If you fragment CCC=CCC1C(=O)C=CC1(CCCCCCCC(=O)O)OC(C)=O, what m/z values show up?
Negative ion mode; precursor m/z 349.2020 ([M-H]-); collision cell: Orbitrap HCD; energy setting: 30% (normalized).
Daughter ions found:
# abundant (over 30%)
289.1795 [C18H25O3-] 305.2104 [C19H29O3-] 191.1437 [C13H19O-] 179.1439 [C12H19O-] 59.0136 [C2H3O2-] 245.1900 [C17H25O-] 261.2211 [C18H29O-] 163.1127 [C11H15O-] 331.1896 [C20H27O4-]
# less abundant (5 to 30%)
263.2003 [C17H27O2-] 307.1900 [C18H27O4-] 287.2006 [C19H27O2-] 187.0973 271.1687 [C18H23O2-] 165.1280 [C11H17O-] 125.0969 [C8H13O-] 217.1593 [C15H21O-] 161.0973 [C11H13O-] 177.1281 [C12H17O-] 235.1333 [C14H19O3-]
